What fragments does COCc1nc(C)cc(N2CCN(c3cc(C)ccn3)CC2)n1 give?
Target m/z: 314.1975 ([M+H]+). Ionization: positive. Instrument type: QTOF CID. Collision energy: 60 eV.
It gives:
M/Z | intensity
---: | ---:
92.0501 | 1.000
161.1081 | 0.386
148.0878 | 0.324
135.0916 | 0.219
145.0766 | 0.194
107.0610 | 0.182
146.0840 | 0.174
133.0770 | 0.158
80.0497 | 0.105
121.0773 | 0.101
65.0392 | 0.074
